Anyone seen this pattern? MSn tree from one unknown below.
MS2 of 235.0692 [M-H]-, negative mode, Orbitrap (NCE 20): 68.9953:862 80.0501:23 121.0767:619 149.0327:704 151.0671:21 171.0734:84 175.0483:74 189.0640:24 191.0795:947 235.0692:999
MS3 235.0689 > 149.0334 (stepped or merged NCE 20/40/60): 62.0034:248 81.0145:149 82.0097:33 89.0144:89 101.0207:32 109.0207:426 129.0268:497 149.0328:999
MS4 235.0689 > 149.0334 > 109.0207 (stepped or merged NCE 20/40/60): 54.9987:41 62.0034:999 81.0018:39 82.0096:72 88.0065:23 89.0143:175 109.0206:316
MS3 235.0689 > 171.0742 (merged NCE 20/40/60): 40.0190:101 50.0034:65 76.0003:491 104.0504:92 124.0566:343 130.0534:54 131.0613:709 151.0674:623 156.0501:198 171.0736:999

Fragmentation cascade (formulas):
C9H10F3N2O2- -(C4H6O2)-> C5H4F3N2- -(F2H2)-> C5H2FN2-
C9H10F3N2O2- -(CHFO2)-> C8H9F2N2-
{"formula": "C9H11F3N2O2", "smiles": "Cc1cn(C(C)(C)C(=O)O)nc1C(F)(F)F"}
